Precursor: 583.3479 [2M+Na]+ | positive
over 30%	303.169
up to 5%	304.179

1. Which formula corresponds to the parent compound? C15H24N2O3
2. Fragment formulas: 303.169 C15H24N2NaO3+
3. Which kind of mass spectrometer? Bruker timsTOF Pro 2
4. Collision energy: 40 eV
5. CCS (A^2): 244.9
